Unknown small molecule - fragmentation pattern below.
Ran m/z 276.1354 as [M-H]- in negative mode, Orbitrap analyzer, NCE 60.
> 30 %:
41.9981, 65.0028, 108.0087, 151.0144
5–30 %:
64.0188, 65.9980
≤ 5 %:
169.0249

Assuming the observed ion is [M-H]-, M is 276.1354 + 1.0073 = 277.1427 Da.
Entry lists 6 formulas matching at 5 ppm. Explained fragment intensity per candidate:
C14H19N3O3 +0.1 ppm, 99%
C9H20ClN7O +3.2 ppm, 99%
C8H20N7O2P +3.8 ppm, 99%
C11H20FN3O4 -4.0 ppm, 65%
Tied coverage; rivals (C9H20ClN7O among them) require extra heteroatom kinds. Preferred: C14H19N3O3, +0.1 ppm, RDBE 7.
Fragment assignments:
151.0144 C6H3N2O3-, loss of C8H15N
108.0087 C5H2NO2-, loss of C9H16N2O
65.0028 C4HO-, loss of C10H17N3O2
64.0188 C4H2N-, loss of C10H16N2O3
41.9981 CNO-, loss of C13H18N2O2; cyanate
Explained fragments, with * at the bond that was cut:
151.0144 *C(=O)Cc1cc(=O)[nH]c(=O)[nH]1
The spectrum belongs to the C14H19N3O3 compound C1C2C(CN1C(=O)Cc1cc(=O)[nH]c(=O)[nH]1)CC2(C)C.
